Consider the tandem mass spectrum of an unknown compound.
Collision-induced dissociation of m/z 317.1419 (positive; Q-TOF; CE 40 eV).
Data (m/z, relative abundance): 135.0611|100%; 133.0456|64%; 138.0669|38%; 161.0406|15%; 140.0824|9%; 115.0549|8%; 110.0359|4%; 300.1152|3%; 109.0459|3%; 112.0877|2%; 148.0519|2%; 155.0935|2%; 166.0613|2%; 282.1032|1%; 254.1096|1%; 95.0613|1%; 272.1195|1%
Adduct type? [M+H]+. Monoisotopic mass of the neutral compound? 316.1336. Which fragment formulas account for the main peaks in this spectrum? 300.1152 C16H15FN3O2+, 161.0406 C10H6FO+, 140.0824 C6H10N3O+, 135.0611 C9H8F+, 133.0456 C9H6F+. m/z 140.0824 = C6H10N3O+. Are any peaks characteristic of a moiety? 109.0459 = fluorobenzyl. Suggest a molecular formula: C16H17FN4O2. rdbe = 10. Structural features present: amide; benzene ring; pyrazole; aryl fluoride. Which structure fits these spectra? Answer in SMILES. CCn1cc(NC(=O)C2CCc3cc(F)ccc32)c(C(N)=O)n1.
